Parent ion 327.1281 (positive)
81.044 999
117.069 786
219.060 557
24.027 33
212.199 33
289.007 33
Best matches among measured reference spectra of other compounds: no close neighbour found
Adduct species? [M+H]+
Formula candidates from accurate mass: C17H18N4OS (+2.1 ppm), C15H23N2O2PS (-3.0 ppm), C16H22O5S (+6.2 ppm), C10H19FN4O7 (-9.1 ppm); 54 CHNOPSFCl formulas within 10 ppm
Which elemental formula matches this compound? C17H18N4OS
Structure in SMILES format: Cc1c(-c2ccccc2)[nH]c(SCCCc2cn[nH]c2)nc1=O
Instrument: Bruker timsTOF Pro 2
Which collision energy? 40 eV
Collision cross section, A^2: 248.8
